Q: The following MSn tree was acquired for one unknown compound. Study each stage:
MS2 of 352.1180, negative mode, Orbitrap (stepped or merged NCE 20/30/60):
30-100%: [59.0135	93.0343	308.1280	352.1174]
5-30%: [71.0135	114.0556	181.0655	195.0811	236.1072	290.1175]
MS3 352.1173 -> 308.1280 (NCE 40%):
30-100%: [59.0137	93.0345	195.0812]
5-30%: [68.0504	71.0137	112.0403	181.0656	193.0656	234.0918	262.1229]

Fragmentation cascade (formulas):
C20H18NO5- -(CO2)-> C19H18NO3-
{"adduct": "[M-H]-", "formula": "C20H19NO5", "smiles": "NC(CC1c2ccccc2Oc2ccccc21)(C(=O)O)C1CC1C(=O)O"}
